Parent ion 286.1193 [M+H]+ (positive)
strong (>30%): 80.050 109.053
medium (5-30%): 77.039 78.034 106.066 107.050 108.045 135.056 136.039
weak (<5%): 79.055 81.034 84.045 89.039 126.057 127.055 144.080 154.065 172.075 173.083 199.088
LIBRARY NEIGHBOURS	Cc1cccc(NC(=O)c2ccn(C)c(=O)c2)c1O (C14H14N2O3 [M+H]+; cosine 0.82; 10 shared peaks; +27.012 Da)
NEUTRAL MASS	285.1113
CANDIDATE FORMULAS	C10H18F3N3OS (-0.9 ppm), C15H15N3O3 (+2.4 ppm), C13H20NO4P (-3.4 ppm), C10H16ClN7O (+5.4 ppm), C8H20FN5OS2 (+9.4 ppm); 28 CHNOPSFCl formulas within 10 ppm
FORMULA	C15H15N3O3
FRAGMENTS	109.053 C6H7NO+, 108.045 C6H6NO+, 80.050 C5H6N+
SMILES	c1cc(C(=O)Nc2ccc(CC(N)=O)cc2)cc(=O)n1C
INSTRUMENT	Bruker timsTOF Pro 2
COLLISION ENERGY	60 eV
